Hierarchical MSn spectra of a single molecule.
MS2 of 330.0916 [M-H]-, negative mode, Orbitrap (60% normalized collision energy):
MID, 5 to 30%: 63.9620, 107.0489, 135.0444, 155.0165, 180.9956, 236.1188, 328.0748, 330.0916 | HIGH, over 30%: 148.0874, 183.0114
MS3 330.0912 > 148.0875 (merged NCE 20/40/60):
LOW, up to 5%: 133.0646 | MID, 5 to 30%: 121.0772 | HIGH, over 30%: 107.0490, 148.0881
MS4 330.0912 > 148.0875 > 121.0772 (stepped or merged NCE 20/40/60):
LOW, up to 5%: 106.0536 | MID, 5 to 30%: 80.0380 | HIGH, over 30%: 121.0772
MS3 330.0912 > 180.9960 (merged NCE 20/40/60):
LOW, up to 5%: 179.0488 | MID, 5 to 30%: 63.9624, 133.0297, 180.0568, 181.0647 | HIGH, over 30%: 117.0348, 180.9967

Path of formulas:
C16H16N3O3S- -(C8H6O3S)-> C8H10N3- -(CHN)-> C7H9N2-
C16H16N3O3S- -(C8H11N3)-> C8H5O3S-
{"formula": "C16H17N3O3S", "smiles": "O=S(=O)(Nc1cnc(CC2CC2)nc1)c1ccc2c(c1)COC2"}
